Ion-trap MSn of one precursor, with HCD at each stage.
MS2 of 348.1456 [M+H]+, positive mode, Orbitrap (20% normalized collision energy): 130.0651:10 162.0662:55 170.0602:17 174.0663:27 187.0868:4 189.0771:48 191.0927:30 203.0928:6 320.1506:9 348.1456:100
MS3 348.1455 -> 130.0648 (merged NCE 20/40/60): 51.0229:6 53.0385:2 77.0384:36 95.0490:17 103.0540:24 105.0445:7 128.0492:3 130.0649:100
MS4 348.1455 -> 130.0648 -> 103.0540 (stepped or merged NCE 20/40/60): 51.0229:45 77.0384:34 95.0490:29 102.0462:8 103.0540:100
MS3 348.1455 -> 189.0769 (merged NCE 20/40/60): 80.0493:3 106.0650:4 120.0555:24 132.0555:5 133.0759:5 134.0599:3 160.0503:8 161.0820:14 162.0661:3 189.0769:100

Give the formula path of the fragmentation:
C19H18N5O2+ -(C10H10N4O2)-> C9H8N+ -(CHN)-> C8H7+
C19H18N5O2+ -(C10H9NO)-> C9H9N4O+
Question: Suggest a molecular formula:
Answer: C19H17N5O2
Question: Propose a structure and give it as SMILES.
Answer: [nH]1ccc2nc3c(c(=O)n12)CN(C(=O)Cc1c[nH]c2ccccc12)CC3
